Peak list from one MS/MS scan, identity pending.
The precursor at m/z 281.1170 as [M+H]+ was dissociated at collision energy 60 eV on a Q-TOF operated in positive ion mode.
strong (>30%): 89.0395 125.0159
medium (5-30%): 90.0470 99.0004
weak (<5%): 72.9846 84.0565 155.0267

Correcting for [M+H]+, the parent compound comes out at 281.1170 - 1.0073 = 280.1097 Da.
formula_candidates=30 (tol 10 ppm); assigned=C13H17ClN4O; error=+2.3 ppm; rdbe=7
Main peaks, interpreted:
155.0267 C8H8ClO+, loss of C5H10N4
125.0159 C7H6Cl+, loss of C6H12N4O; chlorobenzyl
99.0004 C5H4Cl+, loss of C8H14N4O
90.0470 C7H6+, loss of C6H12ClN4O
89.0395 C7H5+, loss of C6H13ClN4O
84.0565 C3H6N3+, loss of C10H12ClNO
Interpreted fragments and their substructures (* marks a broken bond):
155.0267 *Cc1ccc(Cl)cc1OC
125.0159 *Cc1ccc(Cl)cc1*
84.0565 *c1ncnn1C
What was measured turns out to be COc1cc(Cl)ccc1CNC(C)c1ncnn1C, i.e. C13H17ClN4O.
